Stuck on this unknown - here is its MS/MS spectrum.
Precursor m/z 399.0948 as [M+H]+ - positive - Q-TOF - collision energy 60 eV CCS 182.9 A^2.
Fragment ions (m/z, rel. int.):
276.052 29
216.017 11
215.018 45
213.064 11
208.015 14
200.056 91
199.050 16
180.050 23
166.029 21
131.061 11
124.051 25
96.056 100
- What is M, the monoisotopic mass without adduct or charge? 398.0870
- Which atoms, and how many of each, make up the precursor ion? C16H15ClF3N6O+
- Note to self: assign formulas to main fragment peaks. 276.052 C11H10ClF3N3+, 200.056 C9H6N5O+, 96.056 C4H6N3+
- Assign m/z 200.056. C9H6N5O+
- Lost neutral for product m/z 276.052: C5H5N3O
- Suggest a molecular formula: C16H14ClF3N6O
- Double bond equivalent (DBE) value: 11
- Contained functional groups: amide, benzene ring, pyrazole, trifluoromethyl, aryl chloride
- Identify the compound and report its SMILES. Cc1cc(NC(=O)CCc2nnc[nH]2)n(-c2cc(C(F)(F)F)ccc2Cl)n1
